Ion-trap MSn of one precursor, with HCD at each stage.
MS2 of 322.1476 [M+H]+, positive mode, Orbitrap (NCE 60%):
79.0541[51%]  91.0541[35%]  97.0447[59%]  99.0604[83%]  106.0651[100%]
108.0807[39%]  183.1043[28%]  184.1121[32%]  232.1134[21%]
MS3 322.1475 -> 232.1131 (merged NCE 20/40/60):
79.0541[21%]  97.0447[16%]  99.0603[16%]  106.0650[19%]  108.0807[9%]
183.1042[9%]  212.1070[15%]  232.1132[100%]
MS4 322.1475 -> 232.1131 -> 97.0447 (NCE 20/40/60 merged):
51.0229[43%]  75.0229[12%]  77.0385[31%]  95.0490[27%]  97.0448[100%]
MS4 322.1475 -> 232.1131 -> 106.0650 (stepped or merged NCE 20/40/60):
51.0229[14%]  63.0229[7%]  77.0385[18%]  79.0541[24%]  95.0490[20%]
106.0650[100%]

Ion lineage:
C15H18F2N5O+ -(CH3FN4)-> C14H15FNO+ -(C8H9NO)-> C6H6F+
C15H18F2N5O+ -(CH3FN4)-> C14H15FNO+ -(C7H7FO)-> C7H8N+
Formula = C15H17F2N5O
Smiles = O=C(Nc1cccc(Cc2nn[nH]n2)c1)C1CCCC(F)(F)C1
